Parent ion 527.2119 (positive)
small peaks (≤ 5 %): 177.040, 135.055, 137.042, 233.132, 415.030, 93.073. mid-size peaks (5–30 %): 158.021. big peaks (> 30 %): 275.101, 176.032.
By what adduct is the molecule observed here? [2M+Na]+
Molecular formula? C12H16N2O4
Identify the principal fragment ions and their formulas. 275.101 C12H16N2NaO4+; 158.021 C7H5NNaO2+
Q: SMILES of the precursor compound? c1cc(C)[nH]c(=O)c1C(=O)N(CCC)CC(=O)O
Can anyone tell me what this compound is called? 2-[1-(6-methyl-2-oxo-1,2-dihydropyridin-3-yl)-N-propylformamido]acetic acid
MS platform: Bruker timsTOF Pro 2
Collision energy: 20/40/60 eV combined
CCS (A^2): 220.1
